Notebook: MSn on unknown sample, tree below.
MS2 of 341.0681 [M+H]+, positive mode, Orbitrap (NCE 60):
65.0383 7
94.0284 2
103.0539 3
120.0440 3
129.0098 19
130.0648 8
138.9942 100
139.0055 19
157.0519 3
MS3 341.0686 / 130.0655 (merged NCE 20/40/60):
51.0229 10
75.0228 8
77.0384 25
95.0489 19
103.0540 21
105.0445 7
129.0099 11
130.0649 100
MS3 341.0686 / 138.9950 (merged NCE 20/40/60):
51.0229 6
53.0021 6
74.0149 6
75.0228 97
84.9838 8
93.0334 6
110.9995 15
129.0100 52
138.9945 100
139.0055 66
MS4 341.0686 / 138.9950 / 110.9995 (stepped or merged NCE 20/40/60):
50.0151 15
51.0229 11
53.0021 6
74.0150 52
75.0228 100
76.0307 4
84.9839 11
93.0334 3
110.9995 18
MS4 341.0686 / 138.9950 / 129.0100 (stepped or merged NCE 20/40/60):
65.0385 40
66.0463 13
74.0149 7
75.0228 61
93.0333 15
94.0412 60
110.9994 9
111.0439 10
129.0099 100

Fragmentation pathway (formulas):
C18H14ClN2O3+, minus C11H10N2O2 gives C7H4ClO+, minus CO gives C6H4Cl+
Formula	C18H13ClN2O3
Smiles	c1ccoc1C1=NN(C(=O)c2cccc(Cl)c2)C(c2ccco2)C1
